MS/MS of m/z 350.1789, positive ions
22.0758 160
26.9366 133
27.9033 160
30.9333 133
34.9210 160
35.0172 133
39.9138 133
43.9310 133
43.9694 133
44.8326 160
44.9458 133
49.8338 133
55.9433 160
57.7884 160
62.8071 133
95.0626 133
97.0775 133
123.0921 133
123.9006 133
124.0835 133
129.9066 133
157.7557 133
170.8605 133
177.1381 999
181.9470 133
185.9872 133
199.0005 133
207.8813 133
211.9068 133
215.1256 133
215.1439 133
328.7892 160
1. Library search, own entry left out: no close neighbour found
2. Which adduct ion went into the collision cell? [M+H]+
3. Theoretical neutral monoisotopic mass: 349.1714
4. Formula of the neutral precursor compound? C17H21F2N5O
5. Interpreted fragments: 177.1381 C11H17N2+, 97.0775 C5H9N2+
6. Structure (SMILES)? Cc1cccc(N2CCN(C(=O)Nc3cnn(CC(F)F)c3)CC2)c1
7. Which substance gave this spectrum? N-[1-(2,2-difluoroethyl)-1H-pyrazol-4-yl]-4-(3-methylphenyl)piperazine-1-carboxamide
8. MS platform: Bruker timsTOF Pro 2
9. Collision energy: 20 eV
10. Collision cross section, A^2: 250.2
